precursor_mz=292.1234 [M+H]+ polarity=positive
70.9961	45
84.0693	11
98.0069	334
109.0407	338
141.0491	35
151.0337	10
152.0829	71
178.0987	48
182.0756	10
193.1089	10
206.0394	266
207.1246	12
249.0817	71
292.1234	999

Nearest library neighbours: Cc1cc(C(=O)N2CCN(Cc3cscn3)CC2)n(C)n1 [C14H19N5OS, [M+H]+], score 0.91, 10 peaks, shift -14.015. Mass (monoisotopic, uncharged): 291.1154. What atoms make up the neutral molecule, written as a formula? C13H17N5OS. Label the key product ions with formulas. 152.0829 C7H10N3O+, 109.0407 C5H5N2O+, 98.0069 C4H4NS+. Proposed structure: Cn1nccc1C(=O)N1CCN(Cc2cscn2)CC1. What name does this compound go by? 1-(1-methyl-1H-pyrazole-5-carbonyl)-4-[(1,3-thiazol-4-yl)methyl]piperazine. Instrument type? Bruker timsTOF Pro 2. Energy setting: 20/40/60 eV combined. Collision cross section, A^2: 170.2.
